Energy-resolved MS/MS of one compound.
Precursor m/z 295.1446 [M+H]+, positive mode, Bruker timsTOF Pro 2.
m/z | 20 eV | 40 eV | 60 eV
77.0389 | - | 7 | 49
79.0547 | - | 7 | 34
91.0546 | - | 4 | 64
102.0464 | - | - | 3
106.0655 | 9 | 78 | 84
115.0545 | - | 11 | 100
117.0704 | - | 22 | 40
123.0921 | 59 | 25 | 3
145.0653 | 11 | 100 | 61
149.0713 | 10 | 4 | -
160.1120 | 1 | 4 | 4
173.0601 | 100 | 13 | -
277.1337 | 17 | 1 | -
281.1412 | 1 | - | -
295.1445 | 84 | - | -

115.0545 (C9H7+) becomes the base peak at high energy, while 173.0601 (C11H9O2+) holds that role at low energy.
fragments	277.1337 C18H17N2O+, 173.0601 C11H9O2+, 145.0653 C10H9O+, 123.0921 C7H11N2+, 117.0704 C9H9+, 115.0545 C9H7+, 106.0655 C7H8N+, 91.0546 C7H7+
formula	C18H18N2O2
smiles	Cc1ccnc(CNC(=O)Cc2coc3cc(C)ccc23)c1
